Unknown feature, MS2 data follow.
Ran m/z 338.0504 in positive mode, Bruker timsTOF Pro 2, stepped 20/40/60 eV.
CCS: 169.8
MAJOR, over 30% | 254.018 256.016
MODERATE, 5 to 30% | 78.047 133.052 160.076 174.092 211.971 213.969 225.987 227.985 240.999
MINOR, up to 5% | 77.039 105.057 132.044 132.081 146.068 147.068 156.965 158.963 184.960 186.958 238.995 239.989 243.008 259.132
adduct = [M+H]+
neutral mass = 337.0426
precursor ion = C14H17BrN3O2+
fragments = 254.018 C11H13BrNO+, 238.995 C10H10BrNO+, 225.987 C9H9BrNO+, 211.971 C8H7BrNO+, 174.092 C11H12NO+, 160.076 C10H10NO+, 78.047 C6H6+
diagnostic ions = 77.039 = phenyl
formula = C14H16BrN3O2
rdbe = 8
groups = aniline nitrogen, benzene ring, aryl bromide
smiles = C1(C)CN(Cc2nnc(C)o2)c2cc(Br)c(C)cc2O1
